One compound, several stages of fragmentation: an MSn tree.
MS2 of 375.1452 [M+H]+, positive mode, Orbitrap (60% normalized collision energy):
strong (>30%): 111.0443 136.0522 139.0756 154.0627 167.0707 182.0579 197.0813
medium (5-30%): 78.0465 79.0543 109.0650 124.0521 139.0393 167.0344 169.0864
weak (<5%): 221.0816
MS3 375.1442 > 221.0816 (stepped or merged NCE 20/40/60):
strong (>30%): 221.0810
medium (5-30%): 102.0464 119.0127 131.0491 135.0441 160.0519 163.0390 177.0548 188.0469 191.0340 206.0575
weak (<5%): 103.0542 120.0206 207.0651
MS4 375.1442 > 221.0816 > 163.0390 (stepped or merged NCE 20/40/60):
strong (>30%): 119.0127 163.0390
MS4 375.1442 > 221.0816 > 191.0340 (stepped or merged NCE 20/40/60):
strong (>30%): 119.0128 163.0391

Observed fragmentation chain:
C20H23O7+ -(C8H10O3)-> C12H13O4+ -(C3H6O)-> C9H7O3+
C20H23O7+ -(C8H10O3)-> C12H13O4+ -(C2H6)-> C10H7O4+
{"formula": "C20H22O7", "class": "Isoflavonoids / Furanoisoflavonoids", "smiles": "COc1cc2c(cc1OC)C1Oc3c(cc(OC)c(OC)c3OC)C1CO2", "name": "2,3,8,9,10-pentamethoxy-6a,11a-dihydro-6H-[1]benzofuro[3,2-c]chromene"}
